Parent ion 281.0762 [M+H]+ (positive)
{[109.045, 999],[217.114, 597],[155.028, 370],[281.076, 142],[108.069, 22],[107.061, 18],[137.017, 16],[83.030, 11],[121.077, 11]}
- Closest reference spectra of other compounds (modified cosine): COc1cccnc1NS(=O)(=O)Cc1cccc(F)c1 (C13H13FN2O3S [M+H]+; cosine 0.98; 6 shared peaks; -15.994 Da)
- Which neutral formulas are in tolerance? C13H13FN2O2S (+2.7 ppm), C18H10F2O (-3.7 ppm), C15H11F3O2 (-7.8 ppm), C10H17FN2O2S2 (-9.4 ppm); 43 CHNOPSFCl formulas within 10 ppm
- Based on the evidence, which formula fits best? C13H13FN2O2S
- Fragment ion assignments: 155.028 C6H7N2OS+, 109.045 C7H6F+
- Putative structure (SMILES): c1ccnc(NS(=O)(=O)Cc2cccc(F)c2)c1C
- MS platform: Bruker timsTOF Pro 2
- Which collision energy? 20 eV
- Collision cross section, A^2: 154.6
